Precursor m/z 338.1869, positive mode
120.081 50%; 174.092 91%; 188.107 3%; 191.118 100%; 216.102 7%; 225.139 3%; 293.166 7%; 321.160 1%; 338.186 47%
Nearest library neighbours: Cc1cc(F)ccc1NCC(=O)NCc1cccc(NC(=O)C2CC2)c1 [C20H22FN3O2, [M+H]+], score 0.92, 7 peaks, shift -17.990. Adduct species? [M+H]+. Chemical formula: C20H23N3O2. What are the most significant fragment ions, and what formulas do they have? 225.139 C15H17N2+; 216.102 C13H14NO2+; 191.118 C11H15N2O+; 174.092 C11H12NO+; 120.081 C8H10N+. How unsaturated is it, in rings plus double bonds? 11. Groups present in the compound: amide, aniline nitrogen, benzene ring. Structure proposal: Cc1ccccc1NCC(=O)NCc1cccc(NC(=O)C2CC2)c1. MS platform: Bruker timsTOF Pro 2. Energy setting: 20 eV. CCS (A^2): 179.5.
